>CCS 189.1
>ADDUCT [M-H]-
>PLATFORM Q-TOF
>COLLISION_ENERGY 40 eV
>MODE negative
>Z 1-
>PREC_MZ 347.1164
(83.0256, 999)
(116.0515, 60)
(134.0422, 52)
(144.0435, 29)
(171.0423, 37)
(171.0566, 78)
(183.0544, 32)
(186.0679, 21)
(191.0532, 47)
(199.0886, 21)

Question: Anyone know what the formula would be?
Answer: C16H17FN4O4
Question: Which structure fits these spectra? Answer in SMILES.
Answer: Cc1nc(C(NC(=O)CN2CCOCC2=O)c2ccccc2F)no1
